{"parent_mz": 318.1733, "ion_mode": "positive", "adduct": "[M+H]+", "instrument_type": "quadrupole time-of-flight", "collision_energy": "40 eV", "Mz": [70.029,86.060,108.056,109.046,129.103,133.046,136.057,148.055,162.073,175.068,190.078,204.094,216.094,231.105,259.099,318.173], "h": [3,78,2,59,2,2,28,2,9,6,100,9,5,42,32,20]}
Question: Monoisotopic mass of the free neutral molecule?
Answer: 317.1652
Question: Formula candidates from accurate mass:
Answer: C8H22ClF2N9 (+1.7 ppm), C16H20FN5O (+2.6 ppm), C13H24FN5OS (-8.0 ppm), C10H25ClFN5O3 (+9.5 ppm); 22 CHNOPSFCl formulas within 10 ppm
Question: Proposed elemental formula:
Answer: C16H20FN5O
Question: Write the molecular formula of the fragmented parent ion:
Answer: C16H21FN5O+
Question: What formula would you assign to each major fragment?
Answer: 259.099 C13H12FN4O+; 231.105 C12H12FN4+; 216.094 C12H11FN3+; 204.094 C11H11FN3+; 190.078 C10H9FN3+; 175.068 C10H8FN2+; 109.046 C7H6F+; 86.060 C4H8NO+
Question: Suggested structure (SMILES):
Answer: CCN(C)C(=O)N1CCn2c(Cc3ccccc3F)nnc2C1
